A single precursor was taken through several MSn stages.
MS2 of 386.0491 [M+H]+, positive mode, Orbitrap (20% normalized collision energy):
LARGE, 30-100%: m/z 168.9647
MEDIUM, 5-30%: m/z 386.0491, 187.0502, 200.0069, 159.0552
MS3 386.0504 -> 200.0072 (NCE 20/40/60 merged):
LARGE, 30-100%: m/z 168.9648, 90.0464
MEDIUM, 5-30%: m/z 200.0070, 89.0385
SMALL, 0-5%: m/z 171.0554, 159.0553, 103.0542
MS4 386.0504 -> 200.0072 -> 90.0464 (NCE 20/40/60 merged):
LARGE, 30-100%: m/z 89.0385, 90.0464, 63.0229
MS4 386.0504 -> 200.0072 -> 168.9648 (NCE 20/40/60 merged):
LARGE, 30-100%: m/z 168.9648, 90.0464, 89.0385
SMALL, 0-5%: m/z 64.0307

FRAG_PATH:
C18H17BrN3O2+ -(C10H6N2O2)-> C8H11BrN+ -(CH5BrN)-> C7H6+
C18H17BrN3O2+ -(C10H6N2O2)-> C8H11BrN+ -(CH5N)-> C7H6Br+
Composition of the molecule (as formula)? C18H16BrN3O2
Write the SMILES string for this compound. CN(Cc1ccccc1Br)C(=O)Cc1n[nH]c(=O)c2ccccc12
